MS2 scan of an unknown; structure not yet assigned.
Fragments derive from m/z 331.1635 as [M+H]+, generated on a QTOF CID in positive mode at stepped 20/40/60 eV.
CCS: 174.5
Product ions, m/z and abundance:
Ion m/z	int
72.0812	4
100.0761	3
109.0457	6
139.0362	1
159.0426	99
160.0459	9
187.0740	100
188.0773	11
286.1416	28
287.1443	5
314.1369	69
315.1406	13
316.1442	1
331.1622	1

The [M+H]+ assignment implies a neutral mass of 331.1635 - 1.0073 = 330.1562 Da.
Mass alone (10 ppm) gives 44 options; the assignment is C16H21F3N2O2, error +2.2 ppm, RDBE 6.
Assigned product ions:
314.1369 C16H19F3NO2+, loss of ammonia (H3N)
286.1416 C15H19F3NO+, loss of formamide (or NH3 + CO) (CH3NO)
187.0740 C10H10F3+, loss of C6H12N2O2
72.0812 C4H10N+, loss of C12H12F3NO2
Substructures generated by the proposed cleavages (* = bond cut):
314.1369 *C(=O)C(C)(C)CNC(=O)C(C)(C)c1cccc(C(F)(F)F)c1
286.1416 *C(C)(C)CNC(=O)C(C)(C)c1cccc(C(F)(F)F)c1
187.0740 *C(C)(C)c1cccc(C(F)(F)F)c1
72.0812 *NCC(*)(C)C
Answer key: N-(2-carbamoyl-2,2-dimethylethyl)-2-methyl-2-[3-(trifluoromethyl)phenyl]propanamide (C16H21F3N2O2); SMILES CC(C)(CNC(=O)C(C)(C)c1cccc(C(F)(F)F)c1)C(N)=O
